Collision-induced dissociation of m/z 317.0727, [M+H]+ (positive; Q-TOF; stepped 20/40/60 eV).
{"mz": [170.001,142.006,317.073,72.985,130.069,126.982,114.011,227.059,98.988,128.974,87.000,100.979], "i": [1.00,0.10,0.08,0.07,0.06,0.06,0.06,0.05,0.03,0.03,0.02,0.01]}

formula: C13H17ClN2O3S
smiles: COc1ncc(C(=O)N2CC(C)S(=O)C(C)C2)cc1Cl
